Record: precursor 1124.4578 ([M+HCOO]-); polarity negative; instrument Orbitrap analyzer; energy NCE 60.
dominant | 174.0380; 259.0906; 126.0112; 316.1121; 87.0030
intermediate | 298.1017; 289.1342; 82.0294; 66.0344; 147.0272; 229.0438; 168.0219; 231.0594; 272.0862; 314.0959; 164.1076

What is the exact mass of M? 1079.4593. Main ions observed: 298.1017 C16H16N3OS-; 259.0906 C14H15N2OS-; 126.0112 C6H5ClN-. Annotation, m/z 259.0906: C14H15N2OS-. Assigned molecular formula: C57H70ClN7O10S. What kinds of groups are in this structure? amide, alcohol, aniline nitrogen, benzene ring, pyrrolidine, thiazole, aryl chloride. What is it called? MZP-55. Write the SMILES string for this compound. CC(=O)N1c2ccc(-c3ccc(C(=O)NCCOCCOCCOCCOCC(=O)NC(C(=O)N4CC(O)CC4C(=O)NCc4ccc(-c5scnc5C)cc4)C(C)(C)C)cc3)cc2C(Nc2ccc(Cl)cc2)CC1C.
